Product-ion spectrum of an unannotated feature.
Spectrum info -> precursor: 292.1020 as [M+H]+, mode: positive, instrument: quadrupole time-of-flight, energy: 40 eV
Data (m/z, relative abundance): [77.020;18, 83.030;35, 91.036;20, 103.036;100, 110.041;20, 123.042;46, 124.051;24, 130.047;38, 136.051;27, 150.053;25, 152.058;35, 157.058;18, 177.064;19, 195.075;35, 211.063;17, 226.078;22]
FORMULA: C10H12F3N5O2
SMILES: CCC(O)(Cn1cnc2c(nnn2C)c1=O)C(F)(F)F
